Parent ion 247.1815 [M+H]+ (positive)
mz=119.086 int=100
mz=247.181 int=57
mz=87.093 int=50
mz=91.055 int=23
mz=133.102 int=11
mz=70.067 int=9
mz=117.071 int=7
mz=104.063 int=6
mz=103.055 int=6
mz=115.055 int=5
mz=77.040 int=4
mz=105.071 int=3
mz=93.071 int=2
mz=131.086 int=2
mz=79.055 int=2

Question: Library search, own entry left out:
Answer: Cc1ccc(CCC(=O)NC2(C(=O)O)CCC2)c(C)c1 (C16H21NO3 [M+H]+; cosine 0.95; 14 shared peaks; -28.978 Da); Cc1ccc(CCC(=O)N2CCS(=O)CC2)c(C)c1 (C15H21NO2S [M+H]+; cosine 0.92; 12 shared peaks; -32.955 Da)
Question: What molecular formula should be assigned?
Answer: C15H22N2O
Question: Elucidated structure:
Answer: Cc1ccc(CCC(=O)N2CCC(N)C2)c(C)c1
Question: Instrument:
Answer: Bruker timsTOF Pro 2
Question: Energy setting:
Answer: stepped 20/40/60 eV
